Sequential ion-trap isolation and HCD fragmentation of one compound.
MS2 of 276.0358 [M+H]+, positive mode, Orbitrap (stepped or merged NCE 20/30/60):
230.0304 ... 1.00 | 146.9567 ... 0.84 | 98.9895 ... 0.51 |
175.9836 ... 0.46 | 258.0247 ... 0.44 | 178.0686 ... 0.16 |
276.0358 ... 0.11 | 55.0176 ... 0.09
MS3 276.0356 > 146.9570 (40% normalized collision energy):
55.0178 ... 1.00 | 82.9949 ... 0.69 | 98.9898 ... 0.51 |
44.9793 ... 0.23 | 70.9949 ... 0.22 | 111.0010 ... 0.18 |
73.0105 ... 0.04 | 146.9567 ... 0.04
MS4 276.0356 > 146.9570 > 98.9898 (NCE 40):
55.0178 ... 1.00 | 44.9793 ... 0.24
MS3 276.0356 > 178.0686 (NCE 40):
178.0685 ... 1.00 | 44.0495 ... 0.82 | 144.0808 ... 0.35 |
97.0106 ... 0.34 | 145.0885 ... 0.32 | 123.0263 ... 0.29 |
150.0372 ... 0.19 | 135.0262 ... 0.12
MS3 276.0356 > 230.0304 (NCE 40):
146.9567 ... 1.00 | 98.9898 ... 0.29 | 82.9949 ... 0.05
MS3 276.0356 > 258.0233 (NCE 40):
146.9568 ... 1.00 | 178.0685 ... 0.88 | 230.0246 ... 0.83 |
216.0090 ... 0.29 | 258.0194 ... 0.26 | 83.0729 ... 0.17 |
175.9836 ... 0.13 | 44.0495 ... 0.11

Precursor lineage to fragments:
C10H14NO4S2+ -(C6H11NO2)-> C4H3O2S2+ -(OS)-> C4H3OS+
C10H14NO4S2+ -(CH2O2)-> C9H12NO2S2+
C10H14NO4S2+ -(H2O)-> C10H12NO3S2+
1. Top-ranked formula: C10H13NO4S2
2. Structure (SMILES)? c1csc(S(=O)(=O)N2CCCC(C(=O)O)C2)c1
